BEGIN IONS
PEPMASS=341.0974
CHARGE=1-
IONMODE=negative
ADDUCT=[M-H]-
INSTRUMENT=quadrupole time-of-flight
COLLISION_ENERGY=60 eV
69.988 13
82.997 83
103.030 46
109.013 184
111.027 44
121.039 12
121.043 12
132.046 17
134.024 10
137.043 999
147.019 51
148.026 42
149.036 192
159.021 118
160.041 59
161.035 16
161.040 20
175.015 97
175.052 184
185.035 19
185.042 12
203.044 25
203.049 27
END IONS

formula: C18H18N2O3S
fragments: 175.052 C9H7N2O2-, 159.021 C8H3N2O2-, 149.036 C7H5N2O2-, 137.043 C8H9S-, 109.013 C6H5S-
rdbe: 11
smiles: CC1Oc2ccc(NC(=O)c3cc4c(s3)CCCC4)cc2NC1=O
